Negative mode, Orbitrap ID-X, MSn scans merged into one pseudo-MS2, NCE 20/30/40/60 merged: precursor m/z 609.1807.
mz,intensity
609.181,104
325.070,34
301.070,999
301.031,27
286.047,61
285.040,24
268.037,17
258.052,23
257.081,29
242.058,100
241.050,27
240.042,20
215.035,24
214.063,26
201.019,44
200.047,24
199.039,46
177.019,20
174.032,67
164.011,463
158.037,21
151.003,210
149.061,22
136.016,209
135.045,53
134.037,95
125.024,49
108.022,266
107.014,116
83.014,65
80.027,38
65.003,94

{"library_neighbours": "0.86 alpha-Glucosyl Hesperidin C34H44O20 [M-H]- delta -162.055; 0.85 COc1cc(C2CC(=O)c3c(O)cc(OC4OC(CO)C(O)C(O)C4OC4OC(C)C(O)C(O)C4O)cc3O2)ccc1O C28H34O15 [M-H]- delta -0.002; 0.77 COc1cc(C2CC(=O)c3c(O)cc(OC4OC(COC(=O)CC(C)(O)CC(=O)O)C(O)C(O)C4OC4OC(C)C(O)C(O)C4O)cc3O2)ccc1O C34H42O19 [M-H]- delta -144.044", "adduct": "[M-H]-", "candidate_formulas": "C24H42Cl2FO10P (+0.5 ppm), C23H34F4O14 (-0.8 ppm), C28H34O15 (-2.9 ppm), C28H25F3N8O5 (-3.3 ppm), C29H38O10S2 (-4.4 ppm); 448 CHNOPSFCl formulas within 5 ppm", "formula": "C28H34O15", "fragments": "301.070 C16H13O6-, 164.011 C8H4O4-, 108.022 C6H4O2-", "np_class": "Shikimates and Phenylpropanoids > Flavonoids", "smiles": "COc1ccc(C2CC(=O)c3c(O)cc(OC4OC(COC5OC(C)C(O)C(O)C5O)C(O)C(O)C4O)cc3O2)cc1O", "name": "hesperidin"}
